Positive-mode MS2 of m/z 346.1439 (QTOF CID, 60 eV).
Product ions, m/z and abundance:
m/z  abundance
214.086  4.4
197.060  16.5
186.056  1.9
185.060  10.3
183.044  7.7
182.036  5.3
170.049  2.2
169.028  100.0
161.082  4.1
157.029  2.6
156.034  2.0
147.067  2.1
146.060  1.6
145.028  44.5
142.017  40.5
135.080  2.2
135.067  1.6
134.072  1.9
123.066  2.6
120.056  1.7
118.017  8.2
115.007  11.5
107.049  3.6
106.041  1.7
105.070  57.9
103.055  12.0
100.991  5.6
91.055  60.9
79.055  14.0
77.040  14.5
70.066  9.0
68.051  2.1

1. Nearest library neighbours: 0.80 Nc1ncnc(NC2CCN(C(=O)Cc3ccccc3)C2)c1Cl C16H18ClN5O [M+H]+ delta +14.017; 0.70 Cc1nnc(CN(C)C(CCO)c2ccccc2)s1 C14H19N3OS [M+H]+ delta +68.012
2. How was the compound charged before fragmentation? [M+H]+
3. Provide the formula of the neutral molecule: C17H20ClN5O
4. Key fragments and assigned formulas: 169.028 C6H6ClN4+; 145.028 C4H6ClN4+; 142.017 C5H5ClN3+; 105.070 C8H9+; 91.055 C7H7+
5. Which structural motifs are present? amide; benzene ring; pyrrolidine; pyrimidine; aryl chloride
6. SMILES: Nc1ncnc(NC2CCN(C(=O)CCc3ccccc3)C2)c1Cl
